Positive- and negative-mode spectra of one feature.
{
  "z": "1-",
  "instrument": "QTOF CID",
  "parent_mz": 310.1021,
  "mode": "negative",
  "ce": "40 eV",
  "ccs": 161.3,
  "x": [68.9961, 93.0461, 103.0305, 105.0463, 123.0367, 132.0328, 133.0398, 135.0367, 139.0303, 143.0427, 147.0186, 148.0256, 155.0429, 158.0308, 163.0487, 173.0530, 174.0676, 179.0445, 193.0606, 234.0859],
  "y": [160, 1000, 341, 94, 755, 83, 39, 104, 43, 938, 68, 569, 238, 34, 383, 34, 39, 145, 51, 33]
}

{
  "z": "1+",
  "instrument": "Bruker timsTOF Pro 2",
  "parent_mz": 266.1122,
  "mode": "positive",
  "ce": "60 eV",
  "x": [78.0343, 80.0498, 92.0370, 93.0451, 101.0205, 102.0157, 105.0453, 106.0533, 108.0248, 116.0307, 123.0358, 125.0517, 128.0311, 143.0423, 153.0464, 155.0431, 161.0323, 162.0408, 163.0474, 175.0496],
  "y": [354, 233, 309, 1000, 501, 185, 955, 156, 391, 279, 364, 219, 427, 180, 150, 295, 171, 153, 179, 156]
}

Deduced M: 265.1039 from 310.1021 as [M+HCOO]-, 265.1049 from 266.1122 as [M+H]+.
FORMULA: C10H14F3N3O2
FRAGMENTS: from the [M+HCOO]- precursor, 163.0487 C6H6F3N2-, 148.0256 C5H3F3N2-, 143.0427 C6H5F2N2-, 103.0305 C6H3N2-, 93.0461 C5H5N2-
SMILES: FC(F)(F)c1nn(CC(=O)NCC)cc1CCO
